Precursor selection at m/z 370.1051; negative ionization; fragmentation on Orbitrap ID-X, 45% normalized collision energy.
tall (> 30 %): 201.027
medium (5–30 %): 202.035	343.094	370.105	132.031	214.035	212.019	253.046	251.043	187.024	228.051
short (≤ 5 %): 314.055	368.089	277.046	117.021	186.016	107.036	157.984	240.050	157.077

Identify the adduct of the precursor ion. [M-H]-
Which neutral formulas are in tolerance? C10H19ClFN7O5 (+1.0 ppm), C8H21ClF3N7O2S (+1.5 ppm), C13H18ClF4N5O (-3.3 ppm), C14H21F3NO5P (+3.9 ppm), C17H12F3N7 (+4.7 ppm); 52 CHNOPSFCl formulas within 5 ppm
Formula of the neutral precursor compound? C17H12F3N7
Give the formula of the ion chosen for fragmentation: C17H11F3N7-
What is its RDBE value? 14
What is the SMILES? FC(F)(F)c1nc(N2Cc3cnn(-c4ccccc4)c3C2)c2[nH]cnc2n1
